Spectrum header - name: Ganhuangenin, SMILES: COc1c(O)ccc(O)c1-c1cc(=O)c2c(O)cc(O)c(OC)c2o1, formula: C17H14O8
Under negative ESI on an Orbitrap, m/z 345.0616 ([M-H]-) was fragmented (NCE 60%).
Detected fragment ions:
BIG PEAKS, >30% | 110.0002 / 139.0030 / 149.0237 / 164.9824 / 287.0187 / 315.0138
MID-SIZE PEAKS, 5-30% | 123.0083 / 165.9900 / 233.0086 / 243.0285
